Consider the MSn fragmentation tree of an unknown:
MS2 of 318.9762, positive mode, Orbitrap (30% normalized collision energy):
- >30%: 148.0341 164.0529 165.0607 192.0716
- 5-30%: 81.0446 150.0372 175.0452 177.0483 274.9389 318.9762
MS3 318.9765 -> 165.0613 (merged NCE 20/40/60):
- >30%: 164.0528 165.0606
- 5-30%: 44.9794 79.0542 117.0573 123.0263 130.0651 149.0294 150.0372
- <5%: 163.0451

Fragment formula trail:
C10H12IN2S+ -(CHIN)-> C9H11NS+
1. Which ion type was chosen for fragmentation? [M+H]+
2. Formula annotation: C10H11IN2S
3. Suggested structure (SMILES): Cc1sc(C)c(C2C=CNC=N2)c1I
4. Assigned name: 6-(4-iodo-2,5-dimethyl-3-thienyl)-1,6-dihydropyrimidine
